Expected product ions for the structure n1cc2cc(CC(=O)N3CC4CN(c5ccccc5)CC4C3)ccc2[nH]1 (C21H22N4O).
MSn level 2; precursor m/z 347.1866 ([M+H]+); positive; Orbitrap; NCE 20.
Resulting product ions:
**above 30% of base peak** 189.1386 [C12H17N2+] / 347.1862 [C21H23N4O+]
**5-30%** 131.0605 [C8H7N2+] / 186.1026 [C11H12N3+] / 187.1231 [C12H15N2+] / 329.1761 [C21H21N4+]
**below 5%** 58.0651 [C3H8N+] / 120.0807 [C8H10N+]
